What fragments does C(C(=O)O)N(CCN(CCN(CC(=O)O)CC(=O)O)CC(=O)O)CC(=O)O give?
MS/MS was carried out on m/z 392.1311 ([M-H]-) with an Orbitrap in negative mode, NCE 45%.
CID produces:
strong (>30%): 88.0395 114.0553 145.0972 200.1394 214.1550
